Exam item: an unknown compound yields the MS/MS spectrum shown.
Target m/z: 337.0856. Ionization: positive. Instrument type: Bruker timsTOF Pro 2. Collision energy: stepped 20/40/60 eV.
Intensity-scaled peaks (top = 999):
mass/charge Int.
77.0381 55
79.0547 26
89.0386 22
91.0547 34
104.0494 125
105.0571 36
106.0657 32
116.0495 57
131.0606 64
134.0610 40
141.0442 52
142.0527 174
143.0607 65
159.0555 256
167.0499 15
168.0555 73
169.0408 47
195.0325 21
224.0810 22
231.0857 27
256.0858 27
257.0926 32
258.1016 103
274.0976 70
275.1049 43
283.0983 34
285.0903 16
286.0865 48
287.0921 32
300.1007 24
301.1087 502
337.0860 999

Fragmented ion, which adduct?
[M+H]+
Neutral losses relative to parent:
ClH (hydrogen chloride) to 301.1087
Q: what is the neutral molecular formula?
C18H13ClN4O
What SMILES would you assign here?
Cc1cccc2c(=O)[nH]c(C(Cl)=Cc3cnn4ccccc34)nc12
Q: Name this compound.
2-(1-chloro-2-{pyrazolo[1,5-a]pyridin-3-yl}ethenyl)-8-methyl-3,4-dihydroquinazolin-4-one
